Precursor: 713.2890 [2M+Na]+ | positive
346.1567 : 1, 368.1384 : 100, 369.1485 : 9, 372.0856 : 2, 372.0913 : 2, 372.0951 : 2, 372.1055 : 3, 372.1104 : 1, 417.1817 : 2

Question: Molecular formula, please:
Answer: C18H20FN3O3
Question: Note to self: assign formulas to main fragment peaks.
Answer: 368.1384 C18H20FN3NaO3+
Question: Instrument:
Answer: Bruker timsTOF Pro 2
Question: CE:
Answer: 40 eV
Question: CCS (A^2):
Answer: 250.8
